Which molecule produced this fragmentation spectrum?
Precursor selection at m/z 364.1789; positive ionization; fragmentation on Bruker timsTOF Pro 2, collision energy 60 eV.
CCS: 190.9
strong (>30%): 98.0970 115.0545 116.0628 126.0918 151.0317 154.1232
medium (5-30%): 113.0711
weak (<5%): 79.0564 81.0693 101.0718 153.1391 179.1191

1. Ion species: [M+H]+
2. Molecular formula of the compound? C19H26ClN3O2
3. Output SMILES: C1COCCC1(O)CNCc1c(C)nn(Cc2ccccc2Cl)c1C
